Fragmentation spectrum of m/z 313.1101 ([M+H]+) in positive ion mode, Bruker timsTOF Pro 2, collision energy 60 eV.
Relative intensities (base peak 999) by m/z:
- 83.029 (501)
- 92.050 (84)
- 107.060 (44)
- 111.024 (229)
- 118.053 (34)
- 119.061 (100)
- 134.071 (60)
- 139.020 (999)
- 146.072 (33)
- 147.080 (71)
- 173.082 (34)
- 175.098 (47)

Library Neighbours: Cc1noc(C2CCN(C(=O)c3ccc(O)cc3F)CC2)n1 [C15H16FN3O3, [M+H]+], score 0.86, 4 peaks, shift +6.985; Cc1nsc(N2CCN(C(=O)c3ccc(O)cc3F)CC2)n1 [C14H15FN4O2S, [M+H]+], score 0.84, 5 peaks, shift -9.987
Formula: C16H13FN4O2
Rdbe: 12
Name: 2-fluoro-4-hydroxy-N-[4-(1-methyl-1H-1,2,4-triazol-3-yl)phenyl]benzamide
Smiles: Cn1cnc(-c2ccc(NC(=O)c3ccc(O)cc3F)cc2)n1
